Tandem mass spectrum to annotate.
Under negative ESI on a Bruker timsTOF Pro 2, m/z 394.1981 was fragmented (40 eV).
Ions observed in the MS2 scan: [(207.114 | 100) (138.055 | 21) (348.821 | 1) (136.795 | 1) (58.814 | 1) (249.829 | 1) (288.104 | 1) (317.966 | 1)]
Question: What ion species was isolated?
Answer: [M+HCOO]-
Question: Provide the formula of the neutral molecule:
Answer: C18H27N3O4
Question: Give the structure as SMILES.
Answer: Cc1cc(C(=O)N2CCN(C(=O)NC3CCC(O)CC3)CC2)c(C)o1
